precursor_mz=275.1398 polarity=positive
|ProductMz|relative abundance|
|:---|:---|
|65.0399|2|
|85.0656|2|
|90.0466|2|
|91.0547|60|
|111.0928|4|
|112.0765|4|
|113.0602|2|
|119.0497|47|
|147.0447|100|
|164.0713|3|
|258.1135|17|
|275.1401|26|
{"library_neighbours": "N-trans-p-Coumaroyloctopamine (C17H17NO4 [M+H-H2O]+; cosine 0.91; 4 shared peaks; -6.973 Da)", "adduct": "[M+H]+", "formula": "C15H18N2O3", "smiles": "CC1NC(=O)CCC1NC(=O)c1ccc2c(c1)COC2", "instrument": "Bruker timsTOF Pro 2", "collision_energy": "20/40/60 eV combined", "ccs": "171.2"}
